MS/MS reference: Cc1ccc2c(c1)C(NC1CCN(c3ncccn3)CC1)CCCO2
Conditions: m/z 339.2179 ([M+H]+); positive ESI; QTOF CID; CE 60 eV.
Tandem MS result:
strong, > 30 %	105.0703 121.0653 146.0732
medium, 5–30 %	77.0393 91.0549 103.0548 128.0626 131.0497 133.0660 133.1022 145.0653 161.0969
Collision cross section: 183.0
